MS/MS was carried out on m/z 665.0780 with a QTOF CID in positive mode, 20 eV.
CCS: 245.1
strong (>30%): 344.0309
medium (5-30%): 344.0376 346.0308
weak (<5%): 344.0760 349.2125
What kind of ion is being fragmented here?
[2M+Na]+
Which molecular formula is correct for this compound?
C12H16ClNO5S
